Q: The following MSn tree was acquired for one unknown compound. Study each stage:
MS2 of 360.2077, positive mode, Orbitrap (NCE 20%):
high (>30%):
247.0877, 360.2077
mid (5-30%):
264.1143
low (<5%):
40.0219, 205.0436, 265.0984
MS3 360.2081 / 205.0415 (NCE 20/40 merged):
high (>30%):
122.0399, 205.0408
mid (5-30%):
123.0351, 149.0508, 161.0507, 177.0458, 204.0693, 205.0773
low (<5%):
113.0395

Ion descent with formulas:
C20H27FN3O2+, minus C10H21N gives C10H6FN2O2+
Adduct	[M+H]+
Formula	C20H26FN3O2
Smiles	CCCOc1cn(-c2ccc(F)cc2)nc1C(=O)NC1CCCCC1C
Name	1-(4-fluorophenyl)-N-(2-methylcyclohexyl)-4-propoxy-1H-pyrazole-3-carboxamide
